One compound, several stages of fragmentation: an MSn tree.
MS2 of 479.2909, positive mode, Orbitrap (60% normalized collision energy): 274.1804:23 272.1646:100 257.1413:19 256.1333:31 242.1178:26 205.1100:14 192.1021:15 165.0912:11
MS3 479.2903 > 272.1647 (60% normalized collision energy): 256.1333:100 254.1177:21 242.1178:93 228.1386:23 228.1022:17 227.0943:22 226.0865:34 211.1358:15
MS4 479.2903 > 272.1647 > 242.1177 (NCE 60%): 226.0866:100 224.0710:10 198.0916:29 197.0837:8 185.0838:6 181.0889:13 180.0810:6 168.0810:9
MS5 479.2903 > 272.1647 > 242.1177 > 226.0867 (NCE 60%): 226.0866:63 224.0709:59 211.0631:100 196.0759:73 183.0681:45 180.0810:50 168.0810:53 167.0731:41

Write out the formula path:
C29H39N2O4+ -(C12H17NO2)-> C17H22NO2+ -(C2H6)-> C15H16NO2+ -(CH4)-> C14H12NO2+
ADDUCT	[M+H]+
FORMULA	C29H38N2O4
CLASS	Emetine alkaloids
SMILES	CCC1CN2CCc3cc(OC)c(OC)cc3C2CC1CC1=NCCc2cc(OC)c(OC)cc21
